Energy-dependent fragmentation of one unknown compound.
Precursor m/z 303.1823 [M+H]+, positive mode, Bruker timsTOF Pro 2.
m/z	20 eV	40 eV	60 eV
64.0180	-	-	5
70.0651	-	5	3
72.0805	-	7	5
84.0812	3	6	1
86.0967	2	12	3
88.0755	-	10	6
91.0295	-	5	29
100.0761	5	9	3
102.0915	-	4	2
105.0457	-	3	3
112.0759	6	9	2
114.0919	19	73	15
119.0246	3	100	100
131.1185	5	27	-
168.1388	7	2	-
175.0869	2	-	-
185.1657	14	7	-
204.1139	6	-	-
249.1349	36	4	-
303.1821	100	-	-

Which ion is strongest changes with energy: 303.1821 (C16H23N4O2+) at the low end, 119.0246 (C6H3N2O+) at the high end.
Q: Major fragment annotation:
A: 249.1349 C12H17N4O2+, 185.1657 C10H21N2O+, 131.1185 C6H15N2O+, 119.0246 C6H3N2O+, 114.0919 C6H12NO+, 91.0295 C5H3N2+, 88.0755 C4H10NO+, 86.0967 C5H12N+
Q: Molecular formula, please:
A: C16H22N4O2
Q: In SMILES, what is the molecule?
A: CN1CCOC(CN(CC2CC2)C(=O)c2c[nH]c(C#N)c2)C1
Q: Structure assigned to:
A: 5-cyano-N-(cyclopropylmethyl)-N-[(4-methylmorpholin-2-yl)methyl]-1H-pyrrole-3-carboxamide
